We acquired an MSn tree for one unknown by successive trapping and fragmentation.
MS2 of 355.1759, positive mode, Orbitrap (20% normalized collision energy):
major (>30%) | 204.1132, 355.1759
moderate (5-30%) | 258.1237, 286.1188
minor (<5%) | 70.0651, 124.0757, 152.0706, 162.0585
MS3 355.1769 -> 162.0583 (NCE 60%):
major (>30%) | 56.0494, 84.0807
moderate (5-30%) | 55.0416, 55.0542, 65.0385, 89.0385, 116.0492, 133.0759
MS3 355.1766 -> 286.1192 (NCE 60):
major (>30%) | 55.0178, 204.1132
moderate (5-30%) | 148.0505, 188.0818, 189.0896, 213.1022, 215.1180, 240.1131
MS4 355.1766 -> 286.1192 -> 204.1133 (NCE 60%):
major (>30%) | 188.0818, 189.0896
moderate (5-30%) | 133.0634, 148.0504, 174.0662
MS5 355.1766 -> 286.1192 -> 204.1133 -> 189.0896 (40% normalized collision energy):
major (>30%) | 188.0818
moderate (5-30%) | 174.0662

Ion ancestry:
C19H23N4O3+ -(C4H7N)-> C15H16N3O3+ -(C4H2O2)-> C11H14N3O+ -(CH3)-> C10H11N3O+
- Determine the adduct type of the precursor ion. [M+H]+
- What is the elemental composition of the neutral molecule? C19H22N4O3
- Suggested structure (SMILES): CC1CCCc2cc(-c3noc(C4CC(=O)N(C5CC5)C4)n3)c(=O)[nH]c21
